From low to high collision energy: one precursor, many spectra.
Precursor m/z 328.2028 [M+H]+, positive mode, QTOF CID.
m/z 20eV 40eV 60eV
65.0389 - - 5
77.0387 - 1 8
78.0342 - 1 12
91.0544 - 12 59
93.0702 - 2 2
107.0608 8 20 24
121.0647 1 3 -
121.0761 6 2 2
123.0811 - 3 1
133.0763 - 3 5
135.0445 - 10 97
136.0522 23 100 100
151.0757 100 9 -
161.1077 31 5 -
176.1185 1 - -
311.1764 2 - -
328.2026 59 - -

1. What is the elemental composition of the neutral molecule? C19H25N3O2
2. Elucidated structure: O(C)c1c(CNC2CCN(c3ccccn3)CC2)cccc1OC
